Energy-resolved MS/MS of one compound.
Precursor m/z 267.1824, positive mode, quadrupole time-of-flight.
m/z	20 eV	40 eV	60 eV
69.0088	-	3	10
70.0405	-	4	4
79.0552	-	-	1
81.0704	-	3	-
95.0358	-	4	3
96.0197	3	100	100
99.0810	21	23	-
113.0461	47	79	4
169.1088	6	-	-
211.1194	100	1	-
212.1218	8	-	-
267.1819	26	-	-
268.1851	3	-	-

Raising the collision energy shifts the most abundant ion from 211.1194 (C9H15N4O2+) to 96.0197 (C3H2N3O+).
How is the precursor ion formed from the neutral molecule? [M+H]+
Fragment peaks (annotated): 211.1194 C9H15N4O2+; 113.0461 C3H5N4O+; 99.0810 C6H11O+; 96.0197 C3H2N3O+
MolecularFormula: C13H22N4O2
SMILES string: n1(C(C)(C)C)cnc(C(=O)NC2(C)CCCOC2)n1
